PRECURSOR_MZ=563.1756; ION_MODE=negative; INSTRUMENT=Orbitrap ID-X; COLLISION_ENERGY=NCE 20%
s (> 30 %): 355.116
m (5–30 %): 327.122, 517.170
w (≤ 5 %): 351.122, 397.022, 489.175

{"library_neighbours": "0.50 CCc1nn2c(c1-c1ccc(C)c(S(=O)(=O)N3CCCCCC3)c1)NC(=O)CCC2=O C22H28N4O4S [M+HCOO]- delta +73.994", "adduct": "[M+HCOO]-", "candidate_formulas": "C21H30F4O10 (-0.2 ppm), C30H30O6S (+2.1 ppm), C26H30O11 (-2.7 ppm); 228 CHNOPSFCl formulas within 5 ppm", "formula": "C26H30O11", "fragments": "517.170 C26H29O11-, 489.175 C25H29O10-, 355.116 C20H19O6-, 327.122 C19H19O5-", "neutral_losses": "CH2O2 (formic acid from the adduct) to 517.170", "class": "Flavonoid glycosides", "np_class": "Shikimates and Phenylpropanoids; Flavonoids; Dihydroflavonols", "groups": "ketone; phenol; alcohol; glycoside; benzene ring; prenyl", "smiles": "CC(C)=CCc1c(OC2OC(CO)C(O)C(O)C2O)cc(O)c2c1OC(c1ccc(O)cc1)C(O)C2=O", "name": "Phellamurin", "main_family": "Rutaceae"}
